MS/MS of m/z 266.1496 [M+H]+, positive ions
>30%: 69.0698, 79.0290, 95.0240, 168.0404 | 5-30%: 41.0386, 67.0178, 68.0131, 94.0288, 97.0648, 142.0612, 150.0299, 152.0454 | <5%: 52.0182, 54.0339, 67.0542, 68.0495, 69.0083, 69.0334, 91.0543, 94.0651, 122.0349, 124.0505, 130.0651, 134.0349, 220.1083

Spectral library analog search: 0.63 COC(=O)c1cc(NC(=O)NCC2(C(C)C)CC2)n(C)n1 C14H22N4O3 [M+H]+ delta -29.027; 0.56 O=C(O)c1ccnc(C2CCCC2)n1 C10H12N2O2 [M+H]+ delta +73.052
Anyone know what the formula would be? C13H19N3O3
Identify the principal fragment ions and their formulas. 168.0404 C6H6N3O3+; 79.0290 C4H3N2+; 69.0698 C5H9+
Enter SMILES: CCOC(=O)c1[nH]nc(NC(=O)C(C)C2CC2)c1C
MS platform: Orbitrap ID-X
CE: NCE 60
